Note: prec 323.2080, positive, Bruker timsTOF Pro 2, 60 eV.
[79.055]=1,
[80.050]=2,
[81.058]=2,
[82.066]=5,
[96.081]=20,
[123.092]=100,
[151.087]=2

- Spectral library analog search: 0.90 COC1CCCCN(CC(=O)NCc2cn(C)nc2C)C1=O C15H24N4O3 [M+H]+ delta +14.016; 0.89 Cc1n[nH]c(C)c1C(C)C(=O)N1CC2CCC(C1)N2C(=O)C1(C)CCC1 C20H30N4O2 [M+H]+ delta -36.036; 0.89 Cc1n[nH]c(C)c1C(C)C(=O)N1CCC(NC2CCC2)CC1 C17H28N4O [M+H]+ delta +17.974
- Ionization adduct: [M+H]+
- What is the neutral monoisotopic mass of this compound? 322.2005
- Possible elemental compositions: C16H26N4O3 (+0.7 ppm), C14H28F2N4S (+1.4 ppm), C15H30O7 (+4.9 ppm); 18 CHNOPSFCl formulas within 10 ppm
- Formula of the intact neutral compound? C16H26N4O3
- Fragment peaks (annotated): 123.092 C7H11N2+, 96.081 C6H10N+, 82.066 C5H8N+
- What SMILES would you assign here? CNC(=O)CC1(O)CCCN(C(=O)Cc2c(C)nn(C)c2C)C1
- Name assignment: 2-{3-hydroxy-1-[2-(1,3,5-trimethyl-1H-pyrazol-4-yl)acetyl]piperidin-3-yl}-N-methylacetamide
